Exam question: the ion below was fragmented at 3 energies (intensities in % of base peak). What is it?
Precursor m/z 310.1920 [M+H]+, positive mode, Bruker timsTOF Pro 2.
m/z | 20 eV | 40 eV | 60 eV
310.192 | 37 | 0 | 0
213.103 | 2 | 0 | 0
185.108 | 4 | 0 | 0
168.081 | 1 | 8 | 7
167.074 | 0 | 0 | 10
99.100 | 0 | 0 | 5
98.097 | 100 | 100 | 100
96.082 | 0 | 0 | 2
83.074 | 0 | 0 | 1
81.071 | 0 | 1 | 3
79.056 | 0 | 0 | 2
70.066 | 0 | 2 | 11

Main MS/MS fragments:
167.074 C12H9N+, 98.097 C6H12N+, 70.066 C4H8N+
Write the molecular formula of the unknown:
C19H23N3O
Structure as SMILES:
CC1(C(=O)NCc2cccc(-c3ccccn3)c2)CCCCN1
